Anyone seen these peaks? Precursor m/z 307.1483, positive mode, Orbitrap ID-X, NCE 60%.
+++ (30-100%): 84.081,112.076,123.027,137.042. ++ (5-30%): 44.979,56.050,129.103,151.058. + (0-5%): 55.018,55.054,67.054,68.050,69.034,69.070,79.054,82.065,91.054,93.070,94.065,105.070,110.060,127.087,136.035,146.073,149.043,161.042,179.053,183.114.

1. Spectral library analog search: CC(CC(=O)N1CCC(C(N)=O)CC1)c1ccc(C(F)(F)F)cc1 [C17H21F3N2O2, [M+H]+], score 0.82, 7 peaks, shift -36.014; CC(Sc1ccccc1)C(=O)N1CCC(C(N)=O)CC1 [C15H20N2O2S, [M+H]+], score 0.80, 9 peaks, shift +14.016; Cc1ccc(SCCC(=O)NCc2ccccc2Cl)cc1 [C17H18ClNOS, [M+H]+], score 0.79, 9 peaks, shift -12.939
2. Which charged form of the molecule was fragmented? [M+H]+
3. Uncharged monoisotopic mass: 306.1402
4. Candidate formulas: C9H22N8S2 (+0.5 ppm), C13H20F6O (-2.6 ppm), C16H22N2O2S (+2.7 ppm); 15 CHNOPSFCl formulas within 5 ppm
5. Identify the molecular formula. C16H22N2O2S
6. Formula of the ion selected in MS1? C16H23N2O2S+
7. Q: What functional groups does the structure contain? amide, thioether, benzene ring, piperidine
8. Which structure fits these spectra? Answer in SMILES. Cc1ccc(SCCC(=O)N2CCC(C(N)=O)CC2)cc1
